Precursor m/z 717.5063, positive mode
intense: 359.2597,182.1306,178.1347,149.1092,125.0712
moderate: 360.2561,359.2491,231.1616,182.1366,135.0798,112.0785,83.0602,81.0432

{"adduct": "[2M+H]+", "formula": "C19H30N6O", "precursor_ion": "C38H61N12O2+", "fragments": "182.1306 C9H16N3O+; 178.1347 C10H16N3+; 149.1092 C9H13N2+; 125.0712 C6H9N2O+; 81.0432 C4H5N2+", "smiles": "CN1CCOC(CNCc2ccnn2C2CCCC2)C1c1cncn1C", "instrument": "Bruker timsTOF Pro 2", "collision_energy": "60 eV", "ccs": "264.3"}
